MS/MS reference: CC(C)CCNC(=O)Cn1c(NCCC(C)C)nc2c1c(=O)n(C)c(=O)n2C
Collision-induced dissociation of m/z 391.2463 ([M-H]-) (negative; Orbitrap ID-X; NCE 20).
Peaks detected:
206.0674 (3%) C8H8N5O2-, 263.1370 (3%) C12H17N5O2-, 278.1603 (10%) C13H20N5O2-, 391.2445 (100%) C19H31N6O3-
